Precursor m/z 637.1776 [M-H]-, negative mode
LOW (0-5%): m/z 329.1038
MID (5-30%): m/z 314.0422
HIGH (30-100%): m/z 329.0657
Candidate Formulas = C29H34O16 (+0.3 ppm), C17H37F3N6O12S2 (-2.2 ppm), C22H39FN2O14S2 (+3.5 ppm); 540 CHNOPSFCl formulas within 5 ppm
Formula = C29H34O16
Precursor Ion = C29H33O16-
Fragments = 329.0657 C17H13O7-, 314.0422 C16H10O7-
Class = Phenylpropanoids and polyketides / Flavonoids
Groups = phenol, alcohol, methoxy, glycoside, benzene ring
Smiles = COc1cc(O)c2c(=O)c(OC3OC(COC4OC(C)C(O)C(O)C4O)C(O)C(O)C3O)c(-c3ccc(OC)c(O)c3)oc2c1
Name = Ombuoside
Instrument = Orbitrap ID-X
Collision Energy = NCE 30
